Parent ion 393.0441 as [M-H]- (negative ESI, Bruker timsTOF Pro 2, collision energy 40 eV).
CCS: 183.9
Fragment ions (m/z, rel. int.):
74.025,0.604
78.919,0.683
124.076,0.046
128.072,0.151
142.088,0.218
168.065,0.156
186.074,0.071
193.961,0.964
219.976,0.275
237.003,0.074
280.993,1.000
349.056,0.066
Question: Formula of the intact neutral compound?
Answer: C17H19BrN2O4
Question: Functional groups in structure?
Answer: carboxylic acid; amide; benzene ring; indole; aryl bromide
Question: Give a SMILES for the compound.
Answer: c1[nH]c2ccc(Br)cc2c1CC(NC(=O)CC1CCOC1)C(=O)O
Question: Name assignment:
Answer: 3-(5-bromo-1H-indol-3-yl)-2-[2-(oxolan-3-yl)acetamido]propanoic acid
